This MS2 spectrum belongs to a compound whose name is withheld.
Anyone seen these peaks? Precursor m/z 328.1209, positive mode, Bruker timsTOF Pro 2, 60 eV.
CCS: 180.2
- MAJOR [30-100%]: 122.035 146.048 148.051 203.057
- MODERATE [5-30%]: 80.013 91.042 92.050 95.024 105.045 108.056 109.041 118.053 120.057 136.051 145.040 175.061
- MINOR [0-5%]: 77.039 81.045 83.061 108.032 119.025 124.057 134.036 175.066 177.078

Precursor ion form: [M+H]+
Suggest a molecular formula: C16H14FN5O2
In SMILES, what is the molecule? Cc1ccc(F)c(NC(=O)c2cnn(-c3ccc(=O)[nH]n3)c2C)c1
